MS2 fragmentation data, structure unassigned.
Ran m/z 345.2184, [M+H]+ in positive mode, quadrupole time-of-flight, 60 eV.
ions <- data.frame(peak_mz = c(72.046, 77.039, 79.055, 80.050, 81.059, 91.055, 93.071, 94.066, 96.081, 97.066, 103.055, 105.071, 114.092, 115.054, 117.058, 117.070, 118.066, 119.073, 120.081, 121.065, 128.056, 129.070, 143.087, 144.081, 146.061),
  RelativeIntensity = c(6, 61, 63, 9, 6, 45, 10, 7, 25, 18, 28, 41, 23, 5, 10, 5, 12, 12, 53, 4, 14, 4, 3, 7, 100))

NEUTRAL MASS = 344.2100
PRECURSOR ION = C20H29N2O3+
FRAGMENTS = 146.061 C9H8NO+, 120.081 C8H10N+, 105.071 C8H9+, 103.055 C8H7+, 96.081 C6H10N+, 91.055 C7H7+, 79.055 C6H7+, 77.039 C6H5+
DIAGNOSTIC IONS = 91.055 = benzyl/tropylium, 77.039 = phenyl
FORMULA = C20H28N2O3
RDBE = 8
GROUPS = urea; benzene ring
SMILES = O=C(NCc1cccc(COC2CCCC2)c1)NC1CC2CCC1O2
NAME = 1-({3-[(cyclopentyloxy)methyl]phenyl}methyl)-3-{7-oxabicyclo[2.2.1]heptan-2-yl}urea
